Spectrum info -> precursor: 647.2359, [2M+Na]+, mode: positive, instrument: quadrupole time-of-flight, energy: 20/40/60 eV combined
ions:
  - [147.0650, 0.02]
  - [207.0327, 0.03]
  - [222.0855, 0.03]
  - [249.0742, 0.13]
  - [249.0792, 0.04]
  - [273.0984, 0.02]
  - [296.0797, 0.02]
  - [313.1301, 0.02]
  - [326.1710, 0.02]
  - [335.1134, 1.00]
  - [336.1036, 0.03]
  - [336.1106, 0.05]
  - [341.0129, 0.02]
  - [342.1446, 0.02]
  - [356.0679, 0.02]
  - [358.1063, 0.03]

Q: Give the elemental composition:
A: C16H16N4O3
Q: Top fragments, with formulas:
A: 249.0742 C12H10N4NaO+
Q: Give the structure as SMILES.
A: CC(C)(C(=O)O)n1cc(NC(=O)c2cccc(CC#N)c2)cn1
